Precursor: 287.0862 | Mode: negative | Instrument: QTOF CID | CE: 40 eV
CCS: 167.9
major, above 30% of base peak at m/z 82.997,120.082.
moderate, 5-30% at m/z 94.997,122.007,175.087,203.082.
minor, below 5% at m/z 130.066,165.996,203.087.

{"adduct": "[M-H]-", "formula": "C15H16N2O2S", "fragments": "203.082 C11H11N2O2-, 120.082 C8H10N-, 82.997 C4H3S-", "rdbe": "9", "groups": "amide; benzene ring; thiophene", "smiles": "CCc1ccccc1NC(=O)CNC(=O)c1cccs1"}
